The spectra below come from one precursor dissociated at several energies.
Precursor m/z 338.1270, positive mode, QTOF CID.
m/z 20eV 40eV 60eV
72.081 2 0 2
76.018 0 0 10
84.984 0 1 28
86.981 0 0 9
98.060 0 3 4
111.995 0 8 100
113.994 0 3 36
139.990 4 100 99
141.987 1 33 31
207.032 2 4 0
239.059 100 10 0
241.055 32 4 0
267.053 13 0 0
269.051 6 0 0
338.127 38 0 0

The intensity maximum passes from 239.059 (C11H12ClN2O2+) at low energy to 111.995 (C5H3ClN+) at high energy.
Adduct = [M+H]+
Formula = C16H20ClN3O3
Smiles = COC1CC(C(=O)N2CCCC2)N(C(=O)c2ccncc2Cl)C1
